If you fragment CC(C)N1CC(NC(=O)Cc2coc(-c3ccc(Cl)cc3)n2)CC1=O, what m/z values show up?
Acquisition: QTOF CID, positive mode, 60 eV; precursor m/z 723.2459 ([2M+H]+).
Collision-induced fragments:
84.0441 78 C4H6NO+
126.0919 999 C7H12NO+
127.0509 26 C5H7N2O2+
143.1177 60 C7H15N2O+
192.0213 66 C10H7ClNO+
220.0169 141 C11H7ClNO2+
237.0432 489 C11H10ClN2O2+
